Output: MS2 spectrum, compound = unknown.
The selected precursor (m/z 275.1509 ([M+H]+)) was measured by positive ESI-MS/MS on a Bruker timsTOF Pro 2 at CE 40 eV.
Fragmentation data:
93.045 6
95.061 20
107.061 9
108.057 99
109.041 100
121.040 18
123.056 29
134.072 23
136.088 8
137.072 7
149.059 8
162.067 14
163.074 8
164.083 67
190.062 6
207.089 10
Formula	C14H18N4O2
Smiles	CCC1CC1NC(=O)c1oc(-c2cnn(C)c2)nc1C
